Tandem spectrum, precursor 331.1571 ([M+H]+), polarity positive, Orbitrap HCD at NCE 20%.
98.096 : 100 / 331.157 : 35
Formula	C19H23ClN2O
Fragments	98.096 C6H12N+
Smiles	c1cc(Cl)ccc1-n1c(C)cc(C(=O)CN2CCCCC2)c1C
